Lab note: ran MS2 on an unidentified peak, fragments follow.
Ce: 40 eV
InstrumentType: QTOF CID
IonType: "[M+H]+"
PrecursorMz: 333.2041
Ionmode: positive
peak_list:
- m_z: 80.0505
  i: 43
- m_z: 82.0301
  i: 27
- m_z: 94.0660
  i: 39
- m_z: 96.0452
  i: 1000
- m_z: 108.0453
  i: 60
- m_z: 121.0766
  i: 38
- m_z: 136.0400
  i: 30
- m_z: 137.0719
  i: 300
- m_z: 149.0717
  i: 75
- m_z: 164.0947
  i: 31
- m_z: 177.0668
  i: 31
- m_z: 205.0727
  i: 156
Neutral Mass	332.1961
Fragments	205.0727 C9H9N4O2+, 137.0719 C7H9N2O+, 96.0452 C5H6NO+
Formula	C16H24N6O2
Smiles	Cc1cc(Cn2nnc(C(=O)NCC(C3CC3)N(C)C)c2C)on1
